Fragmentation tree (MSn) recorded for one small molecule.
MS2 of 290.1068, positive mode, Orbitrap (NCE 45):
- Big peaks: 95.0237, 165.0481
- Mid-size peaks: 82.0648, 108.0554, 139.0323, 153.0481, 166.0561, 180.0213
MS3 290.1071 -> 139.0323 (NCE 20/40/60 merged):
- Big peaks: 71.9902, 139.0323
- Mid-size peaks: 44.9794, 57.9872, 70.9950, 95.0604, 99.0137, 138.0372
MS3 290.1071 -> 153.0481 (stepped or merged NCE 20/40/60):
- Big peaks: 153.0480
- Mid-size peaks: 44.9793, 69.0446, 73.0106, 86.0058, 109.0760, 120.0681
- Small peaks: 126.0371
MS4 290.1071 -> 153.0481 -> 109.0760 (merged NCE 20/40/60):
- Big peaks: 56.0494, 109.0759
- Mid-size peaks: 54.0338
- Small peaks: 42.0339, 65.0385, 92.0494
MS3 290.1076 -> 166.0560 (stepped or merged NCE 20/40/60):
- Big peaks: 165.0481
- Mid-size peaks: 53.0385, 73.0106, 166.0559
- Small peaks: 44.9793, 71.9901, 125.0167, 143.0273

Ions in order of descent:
C13H16N5OS+ -(C7H9N3O)-> C6H7N2S+
C13H16N5OS+ -(C6H7N3O)-> C7H9N2S+ -(CS)-> C6H9N2+
C13H16N5OS+ -(C5H6N3O)-> C8H10N2S+
ADDUCT: [M+H]+
FORMULA: C13H15N5OS
SMILES: Cc1cn2c(CN(C)C(=O)c3cn[nH]c3)c(C)nc2s1
